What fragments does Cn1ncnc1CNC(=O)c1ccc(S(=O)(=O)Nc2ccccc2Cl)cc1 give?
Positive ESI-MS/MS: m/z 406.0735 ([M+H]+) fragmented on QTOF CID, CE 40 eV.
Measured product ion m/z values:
strong (>30%): 230.0373
medium (5-30%): 96.0562 104.0261 167.0738 195.0684 202.0425 293.9994
weak (<5%): 216.1010
